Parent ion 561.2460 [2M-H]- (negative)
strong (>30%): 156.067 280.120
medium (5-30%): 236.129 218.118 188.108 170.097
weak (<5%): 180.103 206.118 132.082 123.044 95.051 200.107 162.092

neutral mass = 281.1263
formula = C14H19NO5
fragments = 280.120 C14H18NO5-, 236.129 C13H18NO3-, 218.118 C13H16NO2-, 206.118 C12H16NO2-, 188.108 C12H14NO-, 180.103 C10H14NO2-, 170.097 C12H12N-, 156.067 C7H10NO3-
smiles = O=C(O)C1CC2OCCC2N1C(=O)C1CC2CCC1O2
instrument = Bruker timsTOF Pro 2
collision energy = 60 eV
ccs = 227.1
